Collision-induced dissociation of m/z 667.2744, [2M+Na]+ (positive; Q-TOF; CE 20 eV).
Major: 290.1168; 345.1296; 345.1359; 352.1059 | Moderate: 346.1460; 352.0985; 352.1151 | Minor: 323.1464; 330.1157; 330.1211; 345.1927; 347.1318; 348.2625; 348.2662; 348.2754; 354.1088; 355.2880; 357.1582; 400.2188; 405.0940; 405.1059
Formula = C18H18N4O2
